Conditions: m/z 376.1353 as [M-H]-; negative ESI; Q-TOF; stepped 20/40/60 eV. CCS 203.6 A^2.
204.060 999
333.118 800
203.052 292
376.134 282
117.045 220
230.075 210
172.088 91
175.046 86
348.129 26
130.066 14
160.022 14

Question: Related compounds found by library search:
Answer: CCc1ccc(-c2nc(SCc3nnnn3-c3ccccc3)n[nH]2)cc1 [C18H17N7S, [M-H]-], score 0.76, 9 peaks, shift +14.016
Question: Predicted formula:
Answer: C19H19N7S
Question: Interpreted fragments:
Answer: 230.075 C12H12N3S-, 204.060 C10H10N3S-, 203.052 C10H9N3S-
Question: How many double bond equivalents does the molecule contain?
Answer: 14
Question: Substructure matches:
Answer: thioether, benzene ring
Question: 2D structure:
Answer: n1nc(-c2ccc(CC)cc2)[nH]c1SC(C)c1nnnn1-c1ccccc1
